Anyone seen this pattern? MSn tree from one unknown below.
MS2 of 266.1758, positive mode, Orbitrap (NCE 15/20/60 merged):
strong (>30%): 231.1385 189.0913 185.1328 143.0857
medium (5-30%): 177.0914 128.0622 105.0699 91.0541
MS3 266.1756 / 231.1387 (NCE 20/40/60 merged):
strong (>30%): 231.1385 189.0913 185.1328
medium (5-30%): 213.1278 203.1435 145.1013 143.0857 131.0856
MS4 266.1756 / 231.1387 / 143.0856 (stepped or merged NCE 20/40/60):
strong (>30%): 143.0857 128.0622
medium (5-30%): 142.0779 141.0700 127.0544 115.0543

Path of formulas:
C15H24NO3+, minus H5NO gives C15H19O2+, minus C4H8O2 gives C11H11+
1. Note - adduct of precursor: [M+NH4]+
2. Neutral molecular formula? C15H20O3
3. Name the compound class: Lipids and lipid-like molecules > Prenol lipids > Terpene lactones
4. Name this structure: Arteannuin B
5. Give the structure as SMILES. C=C1C(=O)OC23C1CCC(C)C2CCC1(C)OC13
6. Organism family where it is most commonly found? Asteraceae
